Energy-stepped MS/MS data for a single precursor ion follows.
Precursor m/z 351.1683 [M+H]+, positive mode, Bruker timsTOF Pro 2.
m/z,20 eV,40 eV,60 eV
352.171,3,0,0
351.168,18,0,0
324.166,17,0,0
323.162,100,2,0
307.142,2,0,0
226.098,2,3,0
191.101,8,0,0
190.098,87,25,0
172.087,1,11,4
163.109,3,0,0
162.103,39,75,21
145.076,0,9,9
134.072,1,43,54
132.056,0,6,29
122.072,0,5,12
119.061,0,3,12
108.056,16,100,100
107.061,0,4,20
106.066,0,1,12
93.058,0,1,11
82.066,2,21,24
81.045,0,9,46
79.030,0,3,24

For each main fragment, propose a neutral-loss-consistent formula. 190.098 C10H12N3O+, 172.087 C10H10N3+, 162.103 C9H12N3+, 134.072 C7H8N3+, 132.056 C7H6N3+, 122.072 C6H8N3+, 119.061 C7H7N2+, 108.056 C5H6N3+. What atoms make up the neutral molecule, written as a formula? C17H18N8O. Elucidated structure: O=C(Nc1ccc(-c2nnn[nH]2)cc1)C1CCN(c2cnccn2)CC1.
